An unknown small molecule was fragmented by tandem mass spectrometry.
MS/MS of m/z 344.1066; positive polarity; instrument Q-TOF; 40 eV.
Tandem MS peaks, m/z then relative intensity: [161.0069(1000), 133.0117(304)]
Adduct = [M+H]+
Neutral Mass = 343.0991
Formula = C17H17N3O3S
Smiles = COC1CC(c2nc(C)no2)N(C(=O)c2ccc3sccc3c2)C1
